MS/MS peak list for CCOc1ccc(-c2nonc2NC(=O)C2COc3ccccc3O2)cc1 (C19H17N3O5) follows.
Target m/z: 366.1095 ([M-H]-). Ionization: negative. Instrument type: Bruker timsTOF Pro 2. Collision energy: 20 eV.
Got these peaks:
108.0219 = 8 <C4H2N3O->
109.0297 = 100 <C6H5O2->
111.0203 = 22
121.0297 = 7 <C7H5O2->
149.0249 = 17 <C8H5O3->
203.0463 = 23 <C10H7N2O3->
219.0412 = 47
366.1101 = 82 <C19H16N3O5->
Collision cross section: 189.7
